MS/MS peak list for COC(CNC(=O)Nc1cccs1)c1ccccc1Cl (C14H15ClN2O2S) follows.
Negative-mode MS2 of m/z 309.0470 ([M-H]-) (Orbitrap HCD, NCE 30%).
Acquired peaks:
152.027 100% [C8H7ClN-]
98.007 72% [C4H4NS-]
41.998 19% [CNO-]
